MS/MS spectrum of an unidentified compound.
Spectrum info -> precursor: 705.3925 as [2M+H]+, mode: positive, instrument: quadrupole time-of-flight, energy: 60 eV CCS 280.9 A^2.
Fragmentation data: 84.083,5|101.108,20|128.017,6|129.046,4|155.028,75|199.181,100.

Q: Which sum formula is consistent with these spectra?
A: C17H28N4O2S
Q: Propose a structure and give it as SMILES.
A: CCC(CC)C(=O)N1CCC(NC(=O)Nc2nc(C)c(C)s2)CC1
Q: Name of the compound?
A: 3-(4,5-dimethyl-1,3-thiazol-2-yl)-1-[1-(2-ethylbutanoyl)piperidin-4-yl]urea
